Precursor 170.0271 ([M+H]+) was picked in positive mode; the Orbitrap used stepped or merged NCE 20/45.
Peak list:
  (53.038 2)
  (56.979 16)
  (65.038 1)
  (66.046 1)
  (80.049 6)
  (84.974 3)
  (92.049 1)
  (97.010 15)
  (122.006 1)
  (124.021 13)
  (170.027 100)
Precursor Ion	C7H8NO2S+
Fragments	124.021 C6H6NS+
Formula	C7H7NO2S
Groups	carboxylic acid; thiazole
Smiles	O=C(O)c1csc(C2CC2)n1
